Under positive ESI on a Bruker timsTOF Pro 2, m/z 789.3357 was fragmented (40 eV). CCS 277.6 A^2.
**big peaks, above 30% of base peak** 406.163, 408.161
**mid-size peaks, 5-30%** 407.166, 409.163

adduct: [2M+Na]+
formula: C17H26ClN5O3
